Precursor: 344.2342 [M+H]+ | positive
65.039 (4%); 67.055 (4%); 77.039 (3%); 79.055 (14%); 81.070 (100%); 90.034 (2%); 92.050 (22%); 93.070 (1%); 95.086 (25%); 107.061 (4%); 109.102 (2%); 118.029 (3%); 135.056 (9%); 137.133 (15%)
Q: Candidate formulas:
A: C11H31FN7O2P (+2.4 ppm), C20H29N3O2 (+2.8 ppm), C25H29N (-9.0 ppm); 20 CHNOPSFCl formulas within 10 ppm
Q: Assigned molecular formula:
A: C20H29N3O2
Q: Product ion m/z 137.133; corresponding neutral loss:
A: C10H13N3O2
Q: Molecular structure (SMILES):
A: Cc1nc(C(=O)N(C)C)ccc1C(=O)NC1CC2CCC1(C)C2(C)C
Q: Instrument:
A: Bruker timsTOF Pro 2
Q: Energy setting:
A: 60 eV
Q: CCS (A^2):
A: 195.4
